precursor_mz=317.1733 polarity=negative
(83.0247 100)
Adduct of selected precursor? [M-H]-. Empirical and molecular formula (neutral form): C15H22N6O2. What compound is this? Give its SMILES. Cc1nonc1C(=O)NCC1CCCN(C)C1c1ccnn1C. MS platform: Bruker timsTOF Pro 2. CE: 40 eV. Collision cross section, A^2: 175.9.
